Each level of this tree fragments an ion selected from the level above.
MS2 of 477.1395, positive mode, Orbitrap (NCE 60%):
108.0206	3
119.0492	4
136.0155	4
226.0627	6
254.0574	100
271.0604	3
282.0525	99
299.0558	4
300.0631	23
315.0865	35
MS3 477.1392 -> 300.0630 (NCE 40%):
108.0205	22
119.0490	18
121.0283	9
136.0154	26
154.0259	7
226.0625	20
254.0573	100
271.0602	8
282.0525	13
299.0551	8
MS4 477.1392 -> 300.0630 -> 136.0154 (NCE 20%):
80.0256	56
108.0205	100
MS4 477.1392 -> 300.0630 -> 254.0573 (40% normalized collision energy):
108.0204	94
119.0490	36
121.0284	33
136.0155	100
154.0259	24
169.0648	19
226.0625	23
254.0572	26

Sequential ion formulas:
C23H25O11+ -(C7H13O5)-> C16H12O6+ -(CH2O2)-> C15H10O4+
ADDUCT	[M+H]+
FORMULA	C23H24O11
CLASS	Flavonoid glycosides
NP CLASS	Shikimates and Phenylpropanoids / Flavonoids / Flavones
SMILES	COc1cc2oc(-c3ccc(OC4OC(CO)C(O)C(O)C4O)cc3)cc(=O)c2c(O)c1OC
NAME	Cirsimarin
MAIN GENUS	Cirsium
